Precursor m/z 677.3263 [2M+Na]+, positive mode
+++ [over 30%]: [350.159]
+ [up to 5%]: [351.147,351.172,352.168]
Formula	C17H21N5O2
Rdbe	10
Groups	amide, urea, pyridine, piperidine, imidazole
Smiles	c1(C)ccn2cc(C(=O)N3CCC(N4CCNC4=O)CC3)nc2c1
Name	1-(1-{7-methylimidazo[1,2-a]pyridine-2-carbonyl}piperidin-4-yl)imidazolidin-2-one
Instrument	Bruker timsTOF Pro 2
Collision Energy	stepped 20/40/60 eV
Ccs	257.4
